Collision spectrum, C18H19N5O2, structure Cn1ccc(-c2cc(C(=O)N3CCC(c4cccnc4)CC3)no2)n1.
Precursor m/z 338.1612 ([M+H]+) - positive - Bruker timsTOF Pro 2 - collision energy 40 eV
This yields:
mz,intensity
91.0549,3
92.0507,49
106.0660,9
109.0407,27
117.0586,31
118.0656,23
120.0816,32
129.0707,3
130.0662,52
131.0737,73
132.0815,50
144.0815,40
146.0973,100
160.0763,7
161.0730,7
161.1080,10
172.0763,3
176.0467,20
189.1030,81
Ion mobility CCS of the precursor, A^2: 183.7
